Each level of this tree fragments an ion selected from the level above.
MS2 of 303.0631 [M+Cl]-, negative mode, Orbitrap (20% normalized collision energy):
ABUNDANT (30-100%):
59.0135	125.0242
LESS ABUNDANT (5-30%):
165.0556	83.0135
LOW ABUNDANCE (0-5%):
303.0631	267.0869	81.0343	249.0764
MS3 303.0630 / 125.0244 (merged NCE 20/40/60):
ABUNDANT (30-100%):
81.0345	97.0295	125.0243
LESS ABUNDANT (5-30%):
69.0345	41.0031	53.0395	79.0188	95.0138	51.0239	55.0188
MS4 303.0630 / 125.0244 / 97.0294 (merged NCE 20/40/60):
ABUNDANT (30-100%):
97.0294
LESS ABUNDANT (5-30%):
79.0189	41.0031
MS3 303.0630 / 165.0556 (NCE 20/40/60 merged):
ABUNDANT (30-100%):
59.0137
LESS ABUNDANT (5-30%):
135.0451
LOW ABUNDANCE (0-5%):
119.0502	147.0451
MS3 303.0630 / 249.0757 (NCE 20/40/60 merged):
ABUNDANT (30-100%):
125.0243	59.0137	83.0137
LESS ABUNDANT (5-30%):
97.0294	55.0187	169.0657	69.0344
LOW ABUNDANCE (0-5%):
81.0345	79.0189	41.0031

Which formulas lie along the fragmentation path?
C13H16ClO6-, minus C7H11ClO3 gives C6H5O3-, minus CO gives C5H5O2-
C13H16ClO6-, minus C4H7ClO3 gives C9H9O3-
C13H16ClO6-, minus ClH3O gives C13H13O5-
Q: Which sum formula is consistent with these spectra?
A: C13H16O6
Q: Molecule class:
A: Gamma butyrolactones
Q: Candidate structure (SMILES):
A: O=C1CC(O)C(C(O)C(O)C(O)c2ccccc2)O1
Q: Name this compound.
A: (4R,5S)-4-hydroxy-5-[(1S,2R,3R)-1,2,3-trihydroxy-3-phenylpropyl]oxolan-2-one
Q: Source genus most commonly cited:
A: Goniothalamus
